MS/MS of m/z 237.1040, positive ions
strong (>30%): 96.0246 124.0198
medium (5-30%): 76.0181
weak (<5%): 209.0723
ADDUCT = [M+H-CH3OH]+
CANDIDATE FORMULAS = C15H21ClO2 (-0.3 ppm), C14H21O3P (+0.4 ppm), C13H17FN2O3 (+2.3 ppm), C11H14F2N6 (-6.9 ppm), C11H17ClN6 (+9.8 ppm); 20 CHNOPSFCl formulas within 10 ppm
FORMULA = C13H17FN2O3
SMILES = COCCC1COCCN1C(=O)c1cncc(F)c1
INSTRUMENT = Bruker timsTOF Pro 2
COLLISION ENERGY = 40 eV
CCS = 146.7
